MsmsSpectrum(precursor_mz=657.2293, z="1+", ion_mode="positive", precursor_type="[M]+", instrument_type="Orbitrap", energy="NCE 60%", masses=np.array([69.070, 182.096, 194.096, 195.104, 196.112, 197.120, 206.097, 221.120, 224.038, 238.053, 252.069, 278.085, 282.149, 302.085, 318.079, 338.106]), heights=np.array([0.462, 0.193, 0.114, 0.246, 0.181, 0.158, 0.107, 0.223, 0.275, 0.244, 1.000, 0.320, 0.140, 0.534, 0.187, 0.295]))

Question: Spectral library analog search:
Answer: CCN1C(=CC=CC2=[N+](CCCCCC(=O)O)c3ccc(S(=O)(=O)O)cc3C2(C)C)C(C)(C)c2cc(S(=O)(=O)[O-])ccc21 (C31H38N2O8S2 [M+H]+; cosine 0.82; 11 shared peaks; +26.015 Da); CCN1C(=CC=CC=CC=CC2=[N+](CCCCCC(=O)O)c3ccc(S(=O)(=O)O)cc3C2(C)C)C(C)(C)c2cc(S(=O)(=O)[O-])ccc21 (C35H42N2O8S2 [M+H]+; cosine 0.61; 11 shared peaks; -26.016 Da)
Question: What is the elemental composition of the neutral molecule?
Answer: C33H41N2O8S2+
Question: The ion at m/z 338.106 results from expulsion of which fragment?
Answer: C17H21NO3S
Question: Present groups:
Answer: carboxylic acid; aniline nitrogen; sulfonic acid; benzene ring
Question: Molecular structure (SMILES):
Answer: CCN1C(=CC=CC=CC2=[N+](CCCCCC(=O)O)c3ccc(S(=O)(=O)O)cc3C2(C)C)C(C)(C)c2cc(S(=O)(=O)O)ccc21
